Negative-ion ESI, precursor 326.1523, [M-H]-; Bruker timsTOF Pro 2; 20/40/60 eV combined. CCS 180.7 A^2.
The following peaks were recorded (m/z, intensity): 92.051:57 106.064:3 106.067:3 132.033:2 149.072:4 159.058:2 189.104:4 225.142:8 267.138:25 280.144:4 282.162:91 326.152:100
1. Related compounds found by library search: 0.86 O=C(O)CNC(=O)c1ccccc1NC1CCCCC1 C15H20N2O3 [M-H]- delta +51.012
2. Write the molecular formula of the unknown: C18H21N3O3
3. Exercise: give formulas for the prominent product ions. 282.162 C17H20N3O-, 280.144 C17H18N3O-, 225.142 C15H17N2-, 189.104 C11H13N2O-, 149.072 C8H9N2O-, 106.067 C7H8N-, 92.051 C6H6N-
4. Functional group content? carboxylic acid, amide, aniline nitrogen, benzene ring, pyridine
5. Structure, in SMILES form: Cc1ncc(C(=O)O)cc1C(=O)N(C)Cc1ccccc1N(C)C
